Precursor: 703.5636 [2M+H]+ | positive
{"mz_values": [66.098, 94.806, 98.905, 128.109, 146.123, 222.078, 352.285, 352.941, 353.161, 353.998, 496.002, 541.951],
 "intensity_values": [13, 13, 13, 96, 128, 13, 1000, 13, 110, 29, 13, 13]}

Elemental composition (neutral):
C21H37NO3
What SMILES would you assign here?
CCC(C)(C)C1CCC2(CC1)CC2C(=O)N1CCC(O)(COC)CC1
MS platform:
Bruker timsTOF Pro 2
Which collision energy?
20/40/60 eV combined
Collision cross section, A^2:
279.7
